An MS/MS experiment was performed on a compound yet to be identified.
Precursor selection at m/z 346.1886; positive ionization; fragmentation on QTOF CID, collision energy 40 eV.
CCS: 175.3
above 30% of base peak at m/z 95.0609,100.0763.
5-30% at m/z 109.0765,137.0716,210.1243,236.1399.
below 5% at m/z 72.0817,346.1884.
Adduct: [M+H]+
Precursor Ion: C17H24N5O3+
Fragments: 137.0716 C7H9N2O+; 100.0763 C5H10NO+; 95.0609 C5H7N2+
Formula: C17H23N5O3
Groups: amide, morpholine, pyrazole
Smiles: CC1CN(C(=O)CCc2ccnn2C)CC(c2nc(C3CC3)no2)O1
